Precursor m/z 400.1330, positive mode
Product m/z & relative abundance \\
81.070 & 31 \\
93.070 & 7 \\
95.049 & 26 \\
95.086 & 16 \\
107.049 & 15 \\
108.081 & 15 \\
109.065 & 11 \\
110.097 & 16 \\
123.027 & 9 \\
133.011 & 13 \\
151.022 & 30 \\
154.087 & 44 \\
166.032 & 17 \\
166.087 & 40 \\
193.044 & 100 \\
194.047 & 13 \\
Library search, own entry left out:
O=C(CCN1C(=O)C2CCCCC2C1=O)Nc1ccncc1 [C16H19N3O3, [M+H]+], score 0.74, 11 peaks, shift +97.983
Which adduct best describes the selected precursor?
[M+H]+
Give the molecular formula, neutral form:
C20H21N3O4S
MS2 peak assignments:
193.044 C9H9N2OS+; 166.087 C9H12NO2+; 154.087 C8H12NO2+; 110.097 C7H12N+; 107.049 C7H7O+; 95.086 C7H11+; 95.049 C6H7O+; 81.070 C6H9+
Q: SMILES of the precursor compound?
O=C(CCN1C(=O)C2CCCCC2C1=O)Nc1nc(-c2ccc(O)cc2)cs1
Which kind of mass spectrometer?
Bruker timsTOF Pro 2
Energy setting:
60 eV
Collision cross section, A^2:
198.9
